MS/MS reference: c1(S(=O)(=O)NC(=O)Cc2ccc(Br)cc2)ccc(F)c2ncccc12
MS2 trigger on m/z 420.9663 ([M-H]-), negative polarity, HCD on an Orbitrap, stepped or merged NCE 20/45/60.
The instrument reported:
41.9982 | 42 / 77.9651 | 4 / 78.9186 | 29 / 79.9572 | 2 / 146.0409 | 23 / 161.0519 | 42 / 162.0361 | 38 / 210.0036 | 7 / 225.0145 | 63 / 420.9665 | 100
